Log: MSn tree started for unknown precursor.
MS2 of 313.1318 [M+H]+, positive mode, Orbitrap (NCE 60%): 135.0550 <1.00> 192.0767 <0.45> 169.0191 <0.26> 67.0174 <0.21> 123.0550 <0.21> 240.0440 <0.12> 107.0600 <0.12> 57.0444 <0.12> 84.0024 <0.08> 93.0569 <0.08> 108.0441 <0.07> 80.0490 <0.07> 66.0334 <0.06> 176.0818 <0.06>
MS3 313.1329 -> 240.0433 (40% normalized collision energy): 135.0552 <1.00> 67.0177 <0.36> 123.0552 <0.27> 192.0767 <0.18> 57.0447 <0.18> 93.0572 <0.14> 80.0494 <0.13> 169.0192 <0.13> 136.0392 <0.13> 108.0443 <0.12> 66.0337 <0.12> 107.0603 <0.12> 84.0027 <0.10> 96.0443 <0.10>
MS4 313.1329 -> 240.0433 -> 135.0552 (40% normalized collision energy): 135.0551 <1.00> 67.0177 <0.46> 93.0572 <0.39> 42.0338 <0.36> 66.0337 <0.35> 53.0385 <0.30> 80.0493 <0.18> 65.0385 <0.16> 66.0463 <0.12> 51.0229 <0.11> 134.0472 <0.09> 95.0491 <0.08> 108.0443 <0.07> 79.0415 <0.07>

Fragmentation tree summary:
C13H21N4O3S+ -(C4H11N)-> C9H10N3O3S+
- Which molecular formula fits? C13H20N4O3S
- Compound: N-(BUTAN-2-YL)-2,5-DIMETHYL-4-(5-METHYL-1,3,4-OXADIAZOL-2-YL)-1H-PYRROLE-3-SULFONAMIDE
- Candidate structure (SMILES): CCC(C)NS(=O)(=O)c1c(C)[nH]c(C)c1-c1nnc(C)o1
